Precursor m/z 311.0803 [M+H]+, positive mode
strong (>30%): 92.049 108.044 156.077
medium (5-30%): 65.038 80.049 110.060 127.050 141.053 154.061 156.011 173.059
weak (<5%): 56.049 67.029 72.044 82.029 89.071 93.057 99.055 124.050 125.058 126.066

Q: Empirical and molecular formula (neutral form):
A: C12H14N4O4S
Q: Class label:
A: Benzenoids > Benzene and substituted derivatives > Benzenesulfonamides
Q: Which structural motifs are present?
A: methoxy; aniline nitrogen; sulfonamide; benzene ring; pyrimidine
Q: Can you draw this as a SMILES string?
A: COc1cc(NS(=O)(=O)c2ccc(N)cc2)nc(OC)n1
Q: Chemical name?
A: sulfadimethoxine
Q: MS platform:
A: Orbitrap ID-X
Q: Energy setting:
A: NCE 60
